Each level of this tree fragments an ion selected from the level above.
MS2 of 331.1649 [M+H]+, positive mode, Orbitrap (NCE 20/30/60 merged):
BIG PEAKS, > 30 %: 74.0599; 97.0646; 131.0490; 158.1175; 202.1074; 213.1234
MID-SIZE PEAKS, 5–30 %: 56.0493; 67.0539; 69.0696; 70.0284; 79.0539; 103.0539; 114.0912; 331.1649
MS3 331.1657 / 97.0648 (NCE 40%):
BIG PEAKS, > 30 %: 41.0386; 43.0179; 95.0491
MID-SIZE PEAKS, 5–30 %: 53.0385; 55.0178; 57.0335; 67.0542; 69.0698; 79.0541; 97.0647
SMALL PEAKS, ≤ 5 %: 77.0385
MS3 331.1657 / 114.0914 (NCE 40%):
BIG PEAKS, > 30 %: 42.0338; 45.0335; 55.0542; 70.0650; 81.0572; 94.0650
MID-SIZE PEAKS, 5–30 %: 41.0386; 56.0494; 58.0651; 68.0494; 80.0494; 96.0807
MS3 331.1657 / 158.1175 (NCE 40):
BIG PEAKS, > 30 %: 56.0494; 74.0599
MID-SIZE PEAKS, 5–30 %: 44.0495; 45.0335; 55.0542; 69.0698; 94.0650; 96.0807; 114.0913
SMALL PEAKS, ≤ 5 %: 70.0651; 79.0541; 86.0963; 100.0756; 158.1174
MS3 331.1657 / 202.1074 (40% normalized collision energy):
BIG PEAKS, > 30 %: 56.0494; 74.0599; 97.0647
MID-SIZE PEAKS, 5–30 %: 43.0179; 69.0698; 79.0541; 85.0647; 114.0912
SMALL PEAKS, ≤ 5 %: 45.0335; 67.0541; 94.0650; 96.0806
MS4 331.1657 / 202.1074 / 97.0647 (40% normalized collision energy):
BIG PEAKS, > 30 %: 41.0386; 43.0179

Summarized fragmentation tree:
C18H23N2O4+, minus C12H14N2O3 gives C6H9O+
C18H23N2O4+, minus C12H11NO3 gives C6H12NO+
C18H23N2O4+, minus C10H7NO2 gives C8H16NO2+
Q: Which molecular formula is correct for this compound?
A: C18H22N2O4
Q: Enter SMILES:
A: O=C(NCc1coc2ccccc12)N1CCOC2(CCCOC2)C1
